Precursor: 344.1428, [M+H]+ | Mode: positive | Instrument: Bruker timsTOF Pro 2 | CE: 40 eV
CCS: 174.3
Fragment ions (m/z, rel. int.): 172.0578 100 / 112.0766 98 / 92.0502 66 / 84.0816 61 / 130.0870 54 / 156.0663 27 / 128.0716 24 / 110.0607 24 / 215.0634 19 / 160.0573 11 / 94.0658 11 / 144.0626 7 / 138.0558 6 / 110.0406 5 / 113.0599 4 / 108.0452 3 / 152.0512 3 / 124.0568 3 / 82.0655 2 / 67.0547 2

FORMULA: C15H19F2N3O4
SMILES: FC(F)COc1ncccc1CNC(=O)N1CCC(C(=O)O)CC1
NAME: 1-({[2-(2,2-difluoroethoxy)pyridin-3-yl]methyl}carbamoyl)piperidine-4-carboxylic acid
